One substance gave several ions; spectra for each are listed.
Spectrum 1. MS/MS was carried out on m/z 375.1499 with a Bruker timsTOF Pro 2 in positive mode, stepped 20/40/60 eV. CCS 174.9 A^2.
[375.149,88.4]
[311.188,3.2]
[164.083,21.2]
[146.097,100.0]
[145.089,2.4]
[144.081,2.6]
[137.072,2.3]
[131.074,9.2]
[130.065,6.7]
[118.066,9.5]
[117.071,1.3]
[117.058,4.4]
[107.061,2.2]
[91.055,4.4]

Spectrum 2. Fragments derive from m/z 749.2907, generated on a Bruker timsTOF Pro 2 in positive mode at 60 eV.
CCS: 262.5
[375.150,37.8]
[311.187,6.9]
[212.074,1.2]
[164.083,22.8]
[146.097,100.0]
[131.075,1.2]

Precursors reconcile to 374.1426 from 375.1499 as [M+H]+, 374.1417 from 749.2907 as [2M+H]+.
Formula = C18H22N4O3S
Fragments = from the [2M+H]+ precursor, 164.083 C8H10N3O+; 146.097 C10H12N+
Smiles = CN1CCCc2ccc(S(=O)(=O)N3CCc4c(ncn(C)c4=O)C3)cc21
